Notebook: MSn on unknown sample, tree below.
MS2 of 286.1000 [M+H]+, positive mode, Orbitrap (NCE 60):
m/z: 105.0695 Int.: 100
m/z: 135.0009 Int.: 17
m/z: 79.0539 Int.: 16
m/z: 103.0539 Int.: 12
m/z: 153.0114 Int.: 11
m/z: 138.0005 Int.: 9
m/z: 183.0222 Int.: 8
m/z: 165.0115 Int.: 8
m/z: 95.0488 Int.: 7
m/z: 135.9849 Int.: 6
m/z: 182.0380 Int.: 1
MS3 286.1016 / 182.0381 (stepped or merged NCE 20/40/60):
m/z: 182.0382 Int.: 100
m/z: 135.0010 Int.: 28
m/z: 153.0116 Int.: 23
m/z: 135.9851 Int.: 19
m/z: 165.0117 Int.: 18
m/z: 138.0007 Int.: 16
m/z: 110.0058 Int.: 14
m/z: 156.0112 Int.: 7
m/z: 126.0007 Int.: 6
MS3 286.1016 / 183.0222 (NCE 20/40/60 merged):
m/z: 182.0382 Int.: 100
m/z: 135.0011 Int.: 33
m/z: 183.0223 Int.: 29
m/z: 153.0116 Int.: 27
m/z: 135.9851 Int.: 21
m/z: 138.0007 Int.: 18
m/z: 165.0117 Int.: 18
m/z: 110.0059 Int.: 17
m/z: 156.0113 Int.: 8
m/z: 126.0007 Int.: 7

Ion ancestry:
C15H16N3OS+, minus C8H8 gives C7H8N3OS+
Determine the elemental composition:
C15H15N3OS
Which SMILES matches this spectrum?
CC(NCc1nc(=O)c2sccc2[nH]1)c1ccccc1
